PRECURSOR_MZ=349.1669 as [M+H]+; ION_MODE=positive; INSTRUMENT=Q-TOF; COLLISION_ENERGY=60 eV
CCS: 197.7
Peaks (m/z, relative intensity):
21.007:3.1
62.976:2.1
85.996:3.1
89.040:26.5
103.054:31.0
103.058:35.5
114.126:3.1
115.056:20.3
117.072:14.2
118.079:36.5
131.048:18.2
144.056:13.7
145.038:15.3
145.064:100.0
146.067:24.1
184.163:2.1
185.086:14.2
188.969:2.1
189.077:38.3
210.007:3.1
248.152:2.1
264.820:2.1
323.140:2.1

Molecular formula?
C20H20N4O2
Structure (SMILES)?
c1(OC)ccc(C(NC(=O)c2cccc(-n3cncn3)c2)C2CC2)cc1
